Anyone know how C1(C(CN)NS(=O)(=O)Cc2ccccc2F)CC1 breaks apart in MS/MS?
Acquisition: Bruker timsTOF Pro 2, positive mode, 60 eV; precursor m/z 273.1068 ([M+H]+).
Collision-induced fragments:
{"data": [[83.030, 35], [84.081, 2, "C5H10N+"], [89.039, 3, "C7H5+"], [109.045, 100, "C7H6F+"]]}
CCS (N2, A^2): 158.9
